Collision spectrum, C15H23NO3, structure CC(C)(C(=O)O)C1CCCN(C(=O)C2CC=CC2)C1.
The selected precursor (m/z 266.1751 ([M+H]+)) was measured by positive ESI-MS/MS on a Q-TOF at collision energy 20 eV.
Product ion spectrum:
67.055:39[C5H7+] 126.129:88[C8H16N+] 154.123:999[C9H16NO+] 172.134:292[C9H18NO2+] 220.170:137[C14H22NO+] 266.175:849[C15H24NO3+]
Ion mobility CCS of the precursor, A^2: 159.0
